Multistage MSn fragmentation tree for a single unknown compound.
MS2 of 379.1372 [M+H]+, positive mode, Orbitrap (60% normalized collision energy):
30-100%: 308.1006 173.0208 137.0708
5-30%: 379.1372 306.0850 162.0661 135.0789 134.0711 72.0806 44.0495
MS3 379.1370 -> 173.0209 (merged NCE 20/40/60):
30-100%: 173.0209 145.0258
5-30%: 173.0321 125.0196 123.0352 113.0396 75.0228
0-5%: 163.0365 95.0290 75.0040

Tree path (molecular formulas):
C18H18F3N4O2+ -(C10H14N4O)-> C8H4F3O+
- Which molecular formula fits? C18H17F3N4O2
- Structure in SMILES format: CCN1CCN(c2ccc(NC(=O)c3ccc(C(F)(F)F)cc3)cn2)C1=O
